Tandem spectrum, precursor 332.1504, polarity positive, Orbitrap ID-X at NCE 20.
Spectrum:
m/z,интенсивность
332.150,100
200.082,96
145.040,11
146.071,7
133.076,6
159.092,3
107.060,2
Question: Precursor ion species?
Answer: [M+H]+
Question: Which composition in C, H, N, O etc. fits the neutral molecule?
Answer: C19H17N5O
Question: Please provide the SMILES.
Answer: c1ccc2nc(N3CC(n4c(C)nc5ccccc54)C3)cc(=O)n2c1
